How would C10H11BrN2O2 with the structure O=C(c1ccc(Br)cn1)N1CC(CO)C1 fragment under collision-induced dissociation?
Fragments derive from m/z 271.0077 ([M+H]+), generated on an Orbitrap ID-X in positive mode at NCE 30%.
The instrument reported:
above 30% of base peak: [201.9495 / 212.9656 [C7H6BrN2O+]]
5-30%: [71.0490 [C4H7O+] / 173.9548 / 271.0074 [C10H12BrN2O2+]]
below 5%: [182.9551 [C6H4BrN2+]]
